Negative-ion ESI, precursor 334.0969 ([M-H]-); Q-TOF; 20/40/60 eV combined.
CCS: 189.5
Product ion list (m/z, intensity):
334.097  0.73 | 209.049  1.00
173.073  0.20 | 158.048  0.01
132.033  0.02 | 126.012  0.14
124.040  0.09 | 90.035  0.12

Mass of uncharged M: 335.1037. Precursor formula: C16H17ClN3O3-. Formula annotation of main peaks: 209.049 C10H10ClN2O-, 173.073 C10H9N2O-, 126.012 C6H5ClN-, 124.040 C6H6NO2-, 90.035 C6H4N-. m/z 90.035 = C6H4N-. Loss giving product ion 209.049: C6H7NO2. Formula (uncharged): C16H18ClN3O3. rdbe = 9. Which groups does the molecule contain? amide; benzene ring; aryl chloride. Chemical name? 2-chloro-N-cyclopropyl-4-[2-(cyclopropylformamido)acetamido]benzamide. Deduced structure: C1(NC(=O)c2ccc(NC(=O)CNC(=O)C3CC3)cc2Cl)CC1.
